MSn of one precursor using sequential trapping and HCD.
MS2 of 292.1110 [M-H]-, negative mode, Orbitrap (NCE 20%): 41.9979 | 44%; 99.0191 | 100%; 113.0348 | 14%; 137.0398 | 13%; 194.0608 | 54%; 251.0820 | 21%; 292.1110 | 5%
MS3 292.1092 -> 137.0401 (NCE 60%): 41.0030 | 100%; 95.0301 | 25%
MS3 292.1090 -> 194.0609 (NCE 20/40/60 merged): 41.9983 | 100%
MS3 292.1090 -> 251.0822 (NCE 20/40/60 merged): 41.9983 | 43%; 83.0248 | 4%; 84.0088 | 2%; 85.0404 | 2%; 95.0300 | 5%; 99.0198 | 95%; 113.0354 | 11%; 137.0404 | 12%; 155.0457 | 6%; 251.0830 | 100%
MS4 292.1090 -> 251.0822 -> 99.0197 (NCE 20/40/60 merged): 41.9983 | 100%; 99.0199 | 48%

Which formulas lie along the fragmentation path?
C14H15FN3O3- -(C2H3N)-> C12H12FN2O3-
1. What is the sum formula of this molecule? C14H16FN3O3
2. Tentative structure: Cc1nocc1NC(=O)NCC(C)(O)c1ccc(F)cc1
